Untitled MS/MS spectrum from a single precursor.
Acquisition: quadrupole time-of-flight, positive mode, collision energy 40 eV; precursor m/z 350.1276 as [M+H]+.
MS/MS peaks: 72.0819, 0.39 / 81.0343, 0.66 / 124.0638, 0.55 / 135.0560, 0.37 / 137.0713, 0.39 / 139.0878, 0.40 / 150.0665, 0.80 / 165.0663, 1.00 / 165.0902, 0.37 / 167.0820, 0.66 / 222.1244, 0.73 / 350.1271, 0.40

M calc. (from [M+H]+): 350.1276 - 1.0073 = 349.1203 Da
Taking C17H20ClN3O3 from the 82 candidates at 10 ppm (+2.9 ppm error, RDBE 9).
Formulas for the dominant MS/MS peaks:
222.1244 C11H16N3O2+, loss of C6H5ClO
167.0820 C8H11N2O2+, loss of C9H10ClNO
165.0663 C8H9N2O2+, loss of C9H12ClNO
150.0665 C7H8N3O+, loss of C10H13ClO2
81.0343 C5H5O+, loss of C12H16ClN3O2
In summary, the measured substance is Cc1nnc(C23COCC2CN(CCOc2ccccc2Cl)C3)o1, of composition C17H20ClN3O3.
